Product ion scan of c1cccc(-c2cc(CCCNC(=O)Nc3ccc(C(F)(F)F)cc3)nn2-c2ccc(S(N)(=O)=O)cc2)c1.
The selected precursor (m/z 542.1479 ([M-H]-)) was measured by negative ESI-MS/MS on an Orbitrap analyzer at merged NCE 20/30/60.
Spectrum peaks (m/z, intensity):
79.9570/16
106.9805/3
160.0376/16
194.0486/100
381.1011/19
502.1334/5
542.1436/3
